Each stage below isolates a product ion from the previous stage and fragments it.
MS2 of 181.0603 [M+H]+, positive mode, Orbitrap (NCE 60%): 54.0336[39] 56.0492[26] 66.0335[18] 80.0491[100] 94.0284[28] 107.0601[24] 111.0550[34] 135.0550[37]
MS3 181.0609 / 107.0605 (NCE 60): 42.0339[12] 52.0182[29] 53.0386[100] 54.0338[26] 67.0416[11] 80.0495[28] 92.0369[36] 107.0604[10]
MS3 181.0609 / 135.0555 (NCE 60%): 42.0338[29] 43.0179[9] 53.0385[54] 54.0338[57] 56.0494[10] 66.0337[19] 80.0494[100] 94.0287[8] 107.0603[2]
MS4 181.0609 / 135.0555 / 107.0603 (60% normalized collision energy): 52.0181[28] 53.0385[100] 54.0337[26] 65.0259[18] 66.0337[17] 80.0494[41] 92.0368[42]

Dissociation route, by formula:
C8H9N2O3+, minus C2H2O3 gives C6H7N2+
C8H9N2O3+, minus CH2O2 gives C7H7N2O+, minus CO gives C6H7N2+
{"formula": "C8H8N2O3", "smiles": "CC(=O)Nc1ccc(C(=O)O)nc1"}
